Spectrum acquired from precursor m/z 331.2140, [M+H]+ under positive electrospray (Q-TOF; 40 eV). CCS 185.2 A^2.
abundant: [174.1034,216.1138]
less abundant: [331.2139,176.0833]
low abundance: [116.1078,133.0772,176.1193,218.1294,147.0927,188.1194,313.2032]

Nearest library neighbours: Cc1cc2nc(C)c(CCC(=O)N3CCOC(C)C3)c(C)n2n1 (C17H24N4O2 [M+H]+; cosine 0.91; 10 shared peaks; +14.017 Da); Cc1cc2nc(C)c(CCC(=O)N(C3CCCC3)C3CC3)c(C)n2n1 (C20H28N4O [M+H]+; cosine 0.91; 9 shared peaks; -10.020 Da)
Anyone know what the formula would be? C18H26N4O2
Fragment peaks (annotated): 216.1138 C12H14N3O+; 174.1034 C10H12N3+; 116.1078 C6H14NO+
Groups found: amide, morpholine, pyrazole, pyrimidine
Which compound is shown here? 1-(2-ethylmorpholin-4-yl)-3-{2,5,7-trimethylpyrazolo[1,5-a]pyrimidin-6-yl}propan-1-one
Structure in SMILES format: CCC1CN(C(=O)CCc2c(C)nc3cc(C)nn3c2C)CCO1
